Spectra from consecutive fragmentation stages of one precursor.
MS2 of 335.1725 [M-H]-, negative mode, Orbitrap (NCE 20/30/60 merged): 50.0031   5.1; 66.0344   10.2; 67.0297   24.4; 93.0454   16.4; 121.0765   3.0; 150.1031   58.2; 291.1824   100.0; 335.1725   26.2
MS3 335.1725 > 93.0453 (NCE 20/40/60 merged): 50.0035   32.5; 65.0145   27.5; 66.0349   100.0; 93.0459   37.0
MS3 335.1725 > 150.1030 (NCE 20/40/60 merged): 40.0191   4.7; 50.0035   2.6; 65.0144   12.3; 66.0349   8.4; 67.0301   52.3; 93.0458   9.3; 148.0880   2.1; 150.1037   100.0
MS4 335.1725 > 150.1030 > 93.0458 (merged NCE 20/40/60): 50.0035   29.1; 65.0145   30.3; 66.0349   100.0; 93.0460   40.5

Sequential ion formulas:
C16H23N4O4- -(C11H18N2O4)-> C5H5N2-
C16H23N4O4- -(C8H11NO4)-> C8H12N3- -(C3H7N)-> C5H5N2-
FORMULA	C16H24N4O4
SMILES	CC1CN(C(=O)N2CCC(n3ccc(C(=O)O)n3)CC2)CC(C)O1
